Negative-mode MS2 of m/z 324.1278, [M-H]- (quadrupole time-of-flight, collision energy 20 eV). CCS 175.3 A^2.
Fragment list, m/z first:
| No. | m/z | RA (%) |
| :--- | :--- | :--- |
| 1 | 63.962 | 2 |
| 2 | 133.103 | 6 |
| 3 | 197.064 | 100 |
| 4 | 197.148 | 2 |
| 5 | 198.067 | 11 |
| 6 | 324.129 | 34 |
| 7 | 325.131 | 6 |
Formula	C16H23NO4S
Smiles	Cc1cc(C)c(C)c(S(=O)(=O)N2CCCCC2C(=O)O)c1C
